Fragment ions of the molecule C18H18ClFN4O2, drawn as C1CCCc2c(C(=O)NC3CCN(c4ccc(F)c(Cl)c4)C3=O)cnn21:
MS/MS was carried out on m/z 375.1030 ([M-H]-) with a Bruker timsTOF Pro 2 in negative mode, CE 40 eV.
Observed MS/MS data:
119.0611:120 121.0764:999 144.0014:128 146.0725:50 174.0677:63 174.1032:43 190.0600:43 190.0986:703 197.0288:49 218.0934:73 230.0902:32 375.1030:32
CCS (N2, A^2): 194.6
